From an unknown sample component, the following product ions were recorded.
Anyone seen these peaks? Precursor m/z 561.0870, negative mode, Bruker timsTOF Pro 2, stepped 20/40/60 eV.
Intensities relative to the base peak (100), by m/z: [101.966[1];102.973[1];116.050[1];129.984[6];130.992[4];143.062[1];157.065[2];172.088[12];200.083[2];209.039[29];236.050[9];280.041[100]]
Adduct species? [2M-H]-
Based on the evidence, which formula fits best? C11H11N3O4S
Q: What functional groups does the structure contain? carboxylic acid; aniline nitrogen; sulfonamide; benzene ring; pyrazole
Which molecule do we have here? 2-(N-methyl-1H-pyrazole-4-sulfonamido)benzoic acid
What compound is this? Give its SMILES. c1(N(C)S(=O)(=O)c2cn[nH]c2)ccccc1C(=O)O
